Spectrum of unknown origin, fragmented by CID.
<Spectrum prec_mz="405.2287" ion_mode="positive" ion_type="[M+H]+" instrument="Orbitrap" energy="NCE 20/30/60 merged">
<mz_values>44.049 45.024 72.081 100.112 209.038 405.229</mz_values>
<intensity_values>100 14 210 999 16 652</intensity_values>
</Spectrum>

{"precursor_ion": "C24H29N4O2+", "formula": "C24H28N4O2", "groups": "ketone; methoxy; tertiary amine; benzene ring; imidazole", "smiles": "c1cc(-c2nc3n(CCN(CC)CC)c4ccccc4n3c2C(C)=O)ccc1OC", "name": "1-[9-[2-(diethylamino)ethyl]-2-(4-methoxyphenyl)-9H-imidazo[1,2-a]benzimidazol-3-yl]ethanone"}
